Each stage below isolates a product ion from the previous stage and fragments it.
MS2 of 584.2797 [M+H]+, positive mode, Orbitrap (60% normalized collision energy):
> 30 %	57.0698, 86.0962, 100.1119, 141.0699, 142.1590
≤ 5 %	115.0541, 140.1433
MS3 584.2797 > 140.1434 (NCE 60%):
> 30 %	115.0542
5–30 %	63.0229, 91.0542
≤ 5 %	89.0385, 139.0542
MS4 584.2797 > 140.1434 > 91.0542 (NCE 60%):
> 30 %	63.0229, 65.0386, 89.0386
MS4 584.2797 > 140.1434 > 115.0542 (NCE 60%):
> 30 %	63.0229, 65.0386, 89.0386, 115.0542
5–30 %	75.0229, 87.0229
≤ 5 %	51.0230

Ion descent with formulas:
C33H44Cl2N3O2+ -(C24H26Cl2N2O2)-> C9H18N+ -(C2H11N)-> C7H7+
C33H44Cl2N3O2+ -(C24H26Cl2N2O2)-> C9H18N+ -(H11N)-> C9H7+
Question: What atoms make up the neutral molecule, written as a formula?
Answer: C33H43Cl2N3O2
Question: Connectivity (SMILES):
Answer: CC(C)CN(CC(=O)N1CCN(CC(OCc2ccc3ccccc3c2)c2ccc(Cl)cc2Cl)CC1)CC(C)C
